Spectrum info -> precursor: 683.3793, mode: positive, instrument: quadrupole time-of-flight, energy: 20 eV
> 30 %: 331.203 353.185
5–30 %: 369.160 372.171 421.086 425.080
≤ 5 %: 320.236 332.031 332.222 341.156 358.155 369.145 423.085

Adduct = [2M+Na]+
Neutral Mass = 330.1943
Formula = C19H26N2O3
